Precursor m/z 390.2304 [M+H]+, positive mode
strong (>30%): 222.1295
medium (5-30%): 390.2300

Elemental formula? C20H28FN5O2. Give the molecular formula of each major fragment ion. 222.1295 C13H17FNO+. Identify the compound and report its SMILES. OCC1(Cc2ccc(F)cc2)CCN(Cc2nnnn2CC2CCOCC2)C1. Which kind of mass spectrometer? Bruker timsTOF Pro 2. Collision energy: 20 eV. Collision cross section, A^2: 199.2.
